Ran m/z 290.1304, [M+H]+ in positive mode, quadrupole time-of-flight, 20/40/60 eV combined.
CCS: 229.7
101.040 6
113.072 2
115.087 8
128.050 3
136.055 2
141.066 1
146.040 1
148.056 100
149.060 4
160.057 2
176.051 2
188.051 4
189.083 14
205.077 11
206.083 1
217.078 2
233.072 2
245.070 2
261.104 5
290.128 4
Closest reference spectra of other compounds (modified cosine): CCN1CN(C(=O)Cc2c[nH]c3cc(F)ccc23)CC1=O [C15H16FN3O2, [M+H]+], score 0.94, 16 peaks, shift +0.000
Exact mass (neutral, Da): 289.1227
Identify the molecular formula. C15H16FN3O2
Peak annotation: 261.104 C14H14FN2O2+, 205.077 C11H10FN2O+, 189.083 C11H10FN2+, 188.051 C11H7FNO+, 148.056 C9H7FN+, 115.087 C5H11N2O+
Groups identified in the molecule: amide, lactam, benzene ring, indole, aryl fluoride
Which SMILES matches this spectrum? CCN1CN(C(=O)Cc2c[nH]c3ccc(F)cc23)CC1=O
